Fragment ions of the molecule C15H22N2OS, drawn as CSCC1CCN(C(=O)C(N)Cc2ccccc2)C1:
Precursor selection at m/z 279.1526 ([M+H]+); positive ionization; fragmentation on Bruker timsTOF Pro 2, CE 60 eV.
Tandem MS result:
m_z = [77.0385,84.0807,91.0543,93.0699,102.0465,103.0545,118.0652,119.0727,120.0812,132.0844];
abundance = [46,16,21,12,3,100,3,4,55,5];
